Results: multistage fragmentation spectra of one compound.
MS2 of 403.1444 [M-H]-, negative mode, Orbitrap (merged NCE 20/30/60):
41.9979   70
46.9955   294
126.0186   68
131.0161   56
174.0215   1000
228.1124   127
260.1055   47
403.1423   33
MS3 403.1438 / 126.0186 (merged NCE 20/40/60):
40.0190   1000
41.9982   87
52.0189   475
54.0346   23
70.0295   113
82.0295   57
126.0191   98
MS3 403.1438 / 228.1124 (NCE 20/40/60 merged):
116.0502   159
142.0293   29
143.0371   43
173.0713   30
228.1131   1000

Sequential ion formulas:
C19H23N4O4S-, minus C6H9NO3S gives C13H14N3O-
State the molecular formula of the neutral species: C19H24N4O4S
Resolved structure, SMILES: CSCCC(NC(=O)N1CCN(C(=O)c2c[nH]c3ccccc23)CC1)C(=O)O
